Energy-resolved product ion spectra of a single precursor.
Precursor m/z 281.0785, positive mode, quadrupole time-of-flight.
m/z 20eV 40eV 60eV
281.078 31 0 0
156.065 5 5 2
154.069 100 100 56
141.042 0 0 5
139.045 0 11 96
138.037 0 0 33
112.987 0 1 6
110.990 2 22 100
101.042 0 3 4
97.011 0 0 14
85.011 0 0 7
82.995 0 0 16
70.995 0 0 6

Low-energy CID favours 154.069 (C8H12NS+), whereas high-energy CID favours 110.990 (C5H3OS+).
adduct	[M+H]+
formula	C13H16N2OS2
smiles	CCc1nc(CCNC(=O)c2cccs2)sc1C
